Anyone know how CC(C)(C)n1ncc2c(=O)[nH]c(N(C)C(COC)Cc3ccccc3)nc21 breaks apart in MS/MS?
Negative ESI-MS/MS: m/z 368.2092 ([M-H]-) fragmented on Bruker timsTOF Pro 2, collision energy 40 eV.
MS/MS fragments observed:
Mass	rel. int.	Ion
133.015	24	C5HN4O-
163.050	106
164.058	442	C6H6N5O-
220.120	999	C10H14N5O-
CCS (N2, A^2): 206.4
